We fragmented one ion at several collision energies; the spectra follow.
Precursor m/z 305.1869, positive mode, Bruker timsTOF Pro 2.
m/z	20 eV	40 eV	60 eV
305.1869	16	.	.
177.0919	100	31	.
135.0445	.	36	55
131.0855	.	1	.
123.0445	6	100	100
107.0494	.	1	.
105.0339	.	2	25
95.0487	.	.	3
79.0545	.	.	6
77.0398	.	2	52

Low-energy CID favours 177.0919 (C11H13O2+), whereas high-energy CID favours 123.0445 (C7H7O2+).
1. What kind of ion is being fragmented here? [M+H]+
2. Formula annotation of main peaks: 177.0919 C11H13O2+; 135.0445 C8H7O2+; 123.0445 C7H7O2+; 105.0339 C7H5O+; 77.0398 C6H5+
3. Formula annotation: C17H24N2O3
4. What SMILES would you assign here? CC(=O)NC1CCN(Cc2ccc3c(c2)OCCCCO3)C1
